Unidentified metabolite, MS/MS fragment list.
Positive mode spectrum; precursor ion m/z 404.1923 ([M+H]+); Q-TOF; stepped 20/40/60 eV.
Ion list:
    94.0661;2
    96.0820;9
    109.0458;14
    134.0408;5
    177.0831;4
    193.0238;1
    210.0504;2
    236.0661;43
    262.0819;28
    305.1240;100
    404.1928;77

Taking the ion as [M+H]+, the neutral mass is 404.1923 - 1.0073 = 403.1850 Da.
Q: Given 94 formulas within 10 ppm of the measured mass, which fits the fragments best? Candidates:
C16H29ClF3N3O3 +0.2 ppm, 100%
C17H27F2N5O2S -0.8 ppm, 100%
C20H26FN5OS +2.0 ppm, 100%
C19H28ClF2N3O2 +3.0 ppm, 100%
C12H22F5N9O -4.3 ppm, 100%
Both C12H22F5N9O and C20H26FN5OS rationalize the MS/MS pattern to the same extent, and the correct formula is C20H26FN5OS (+2.0 ppm, RDBE 10).
Reading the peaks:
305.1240 C15H18FN4S+, loss of C5H9NO
262.0819 C13H13FN3S+, loss of C7H14N2O
236.0661 C11H11FN3S+, loss of C9H16N2O
109.0458 C7H6F+, loss of C13H21N5OS; fluorobenzyl
96.0820 C6H10N+, loss of C14H17FN4OS
Fragment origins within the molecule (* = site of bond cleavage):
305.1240 *C(C)N1CCN(c2nnc(Cc3ccc(F)cc3)s2)CC1
262.0819 *CCN(CC*)c1nnc(Cc2ccc(F)cc2)s1
109.0458 *Cc1ccc(F)cc1
On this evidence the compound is 2-(4-{5-[(4-fluorophenyl)methyl]-1,3,4-thiadiazol-2-yl}piperazin-1-yl)-1-(pyrrolidin-1-yl)propan-1-one (C20H26FN5OS), SMILES CC(C(=O)N1CCCC1)N1CCN(c2nnc(Cc3ccc(F)cc3)s2)CC1.
